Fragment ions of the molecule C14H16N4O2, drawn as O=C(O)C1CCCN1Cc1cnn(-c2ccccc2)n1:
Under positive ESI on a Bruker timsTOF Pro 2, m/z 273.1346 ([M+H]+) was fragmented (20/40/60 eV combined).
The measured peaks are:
77.039 297
91.042 40
103.055 697
158.072 999
227.130 149
273.135 165
